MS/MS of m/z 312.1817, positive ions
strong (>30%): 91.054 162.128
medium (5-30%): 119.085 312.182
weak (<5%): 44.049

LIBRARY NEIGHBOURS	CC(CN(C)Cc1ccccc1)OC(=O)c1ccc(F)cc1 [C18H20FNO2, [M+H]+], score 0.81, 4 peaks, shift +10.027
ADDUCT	[M+H]+
CANDIDATE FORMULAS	C17H21N5O (-0.6 ppm), C12H21F4N5 (+3.6 ppm), C14H27F2NO2S (+4.4 ppm); 10 CHNOPSFCl formulas within 5 ppm
FORMULA	C17H21N5O
DIAGNOSTIC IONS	91.054 = benzyl/tropylium
SMILES	CC(CN(C)Cc1nnc2c(=O)n(C)ccn12)c1ccccc1
INSTRUMENT	Orbitrap ID-X
COLLISION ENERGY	NCE 15/20/30/60 merged
